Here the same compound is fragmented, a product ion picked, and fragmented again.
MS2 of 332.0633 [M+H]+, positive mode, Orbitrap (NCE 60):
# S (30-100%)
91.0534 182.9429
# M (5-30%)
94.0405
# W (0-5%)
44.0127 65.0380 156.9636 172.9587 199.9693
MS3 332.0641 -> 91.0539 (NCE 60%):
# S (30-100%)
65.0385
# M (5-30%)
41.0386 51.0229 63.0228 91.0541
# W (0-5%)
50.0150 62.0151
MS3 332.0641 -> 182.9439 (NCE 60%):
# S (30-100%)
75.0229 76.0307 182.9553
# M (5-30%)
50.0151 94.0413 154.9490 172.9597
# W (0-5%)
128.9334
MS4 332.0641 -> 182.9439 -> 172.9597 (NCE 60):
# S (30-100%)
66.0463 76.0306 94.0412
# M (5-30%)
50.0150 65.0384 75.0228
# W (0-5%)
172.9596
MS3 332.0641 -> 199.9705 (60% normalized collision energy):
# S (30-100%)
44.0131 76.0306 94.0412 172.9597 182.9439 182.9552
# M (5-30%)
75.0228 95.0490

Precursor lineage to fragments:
C17H19BrNO+ -(C10H12BrNO)-> C7H7+
C17H19BrNO+ -(C10H15N)-> C7H4BrO+
C17H19BrNO+ -(C10H12)-> C7H7BrNO+
formula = C17H18BrNO
name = 3-bromo-N-(4-phenylbutyl)benzamide
smiles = O=C(NCCCCc1ccccc1)c1cccc(Br)c1
